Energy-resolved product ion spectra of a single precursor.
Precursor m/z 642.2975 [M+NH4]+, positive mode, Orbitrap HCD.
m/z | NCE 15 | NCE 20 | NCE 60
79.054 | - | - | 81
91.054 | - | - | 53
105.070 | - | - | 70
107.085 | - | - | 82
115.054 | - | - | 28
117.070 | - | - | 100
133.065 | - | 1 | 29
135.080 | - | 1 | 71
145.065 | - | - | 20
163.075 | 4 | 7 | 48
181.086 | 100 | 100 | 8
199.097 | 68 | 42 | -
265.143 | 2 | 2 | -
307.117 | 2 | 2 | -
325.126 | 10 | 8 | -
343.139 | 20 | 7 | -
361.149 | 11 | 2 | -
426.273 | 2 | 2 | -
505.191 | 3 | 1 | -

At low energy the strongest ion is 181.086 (C10H13O3+), but at high energy 117.070 (C9H9+) outgrows it.
Question: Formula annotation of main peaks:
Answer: 361.149 C16H25O9+; 343.139 C16H23O8+; 199.097 C10H15O4+; 181.086 C10H13O3+; 163.075 C10H11O2+; 145.065 C10H9O+; 135.080 C9H11O+; 133.065 C9H9O+
Question: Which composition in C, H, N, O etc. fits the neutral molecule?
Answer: C27H44O16
Question: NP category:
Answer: Terpenoids; Monoterpenoids; Iridoids monoterpenoids
Question: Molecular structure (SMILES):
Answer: CC(C)CC(=O)OC1OC=C(COC2OC(COC3OC(CO)C(O)C(O)C3O)C(O)C(O)C2O)C2CC(O)C(CO)C12
Question: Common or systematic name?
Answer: Kanokoside D
